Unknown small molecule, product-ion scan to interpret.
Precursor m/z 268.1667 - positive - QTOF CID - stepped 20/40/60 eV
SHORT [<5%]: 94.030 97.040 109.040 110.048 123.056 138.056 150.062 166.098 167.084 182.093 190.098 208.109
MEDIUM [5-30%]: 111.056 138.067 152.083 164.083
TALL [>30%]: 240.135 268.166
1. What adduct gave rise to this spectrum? [M+H]+
2. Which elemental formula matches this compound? C13H21N3O3
3. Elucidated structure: CCOc1cc(N2CCOC(COC)C2)nc(C)n1
